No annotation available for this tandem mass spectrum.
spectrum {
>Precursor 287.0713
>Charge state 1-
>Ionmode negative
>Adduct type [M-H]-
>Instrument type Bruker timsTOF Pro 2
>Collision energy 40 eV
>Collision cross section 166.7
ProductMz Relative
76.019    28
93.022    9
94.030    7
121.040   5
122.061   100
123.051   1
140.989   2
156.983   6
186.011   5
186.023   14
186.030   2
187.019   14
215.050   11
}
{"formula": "C11H16N2O5S", "smiles": "CCOc1ccc(S(=O)(=O)N(C)C(C)C(=O)O)cn1"}
